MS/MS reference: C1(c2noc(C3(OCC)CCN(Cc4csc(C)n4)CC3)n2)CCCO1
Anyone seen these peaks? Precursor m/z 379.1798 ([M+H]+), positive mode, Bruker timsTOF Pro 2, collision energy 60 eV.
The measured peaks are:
(70.9958 : 217)
(112.0221 : 999) C5H6NS+
(141.0486 : 66) C6H9N2S+
